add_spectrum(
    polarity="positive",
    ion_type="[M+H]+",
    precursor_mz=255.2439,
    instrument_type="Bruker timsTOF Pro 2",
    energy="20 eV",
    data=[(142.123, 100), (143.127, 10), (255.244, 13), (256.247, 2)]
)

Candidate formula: C15H30N2O. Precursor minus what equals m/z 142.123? C7H15N. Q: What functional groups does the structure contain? alcohol, secondary amine, tertiary amine, piperidine. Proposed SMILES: OCCN1CCC(CNC2CCCCCC2)CC1.
